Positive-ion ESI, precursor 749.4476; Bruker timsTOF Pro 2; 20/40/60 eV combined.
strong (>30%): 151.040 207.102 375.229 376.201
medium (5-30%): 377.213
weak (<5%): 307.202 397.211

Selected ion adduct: [2M+H]+. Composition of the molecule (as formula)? C21H30N2O4. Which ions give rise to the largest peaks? 375.229 C21H31N2O4+, 207.102 C12H15O3+, 151.040 C8H7O3+. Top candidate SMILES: COc1cc(C(=O)N2CCCN(C(=O)C3CC3)CC2)ccc1OCC(C)C. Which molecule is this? 1-cyclopropanecarbonyl-4-[3-methoxy-4-(2-methylpropoxy)benzoyl]-1,4-diazepane.
